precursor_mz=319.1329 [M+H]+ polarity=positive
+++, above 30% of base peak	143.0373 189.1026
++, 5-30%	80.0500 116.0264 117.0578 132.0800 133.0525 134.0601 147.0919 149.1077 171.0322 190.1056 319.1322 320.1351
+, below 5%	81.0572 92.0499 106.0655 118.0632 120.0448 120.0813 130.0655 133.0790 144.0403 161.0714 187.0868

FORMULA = C16H19ClN4O
FRAGMENTS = 189.1026 C11H13N2O+, 149.1077 C9H13N2+, 147.0919 C9H11N2+, 143.0373 C6H8ClN2+, 80.0500 C5H6N+
NAME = 2-(4-chloro-3,5-dimethyl-1H-pyrazol-1-yl)-1-[2-(pyridin-2-yl)pyrrolidin-1-yl]ethan-1-one
SMILES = Cc1nn(CC(=O)N2CCCC2c2ccccn2)c(C)c1Cl
INSTRUMENT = Bruker timsTOF Pro 2
COLLISION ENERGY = stepped 20/40/60 eV
